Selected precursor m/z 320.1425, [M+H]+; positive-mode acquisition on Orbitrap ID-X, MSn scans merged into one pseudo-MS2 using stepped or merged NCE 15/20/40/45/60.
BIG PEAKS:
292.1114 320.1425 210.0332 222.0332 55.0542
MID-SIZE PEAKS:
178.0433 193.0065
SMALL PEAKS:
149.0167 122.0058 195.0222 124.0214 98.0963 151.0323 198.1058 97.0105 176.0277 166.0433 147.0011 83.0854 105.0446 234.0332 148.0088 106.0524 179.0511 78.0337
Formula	C16H21N3O2S
Smiles	O(CC)C(=O)c1sc2ncnc(N3CCCC(C)C3)c2c1C
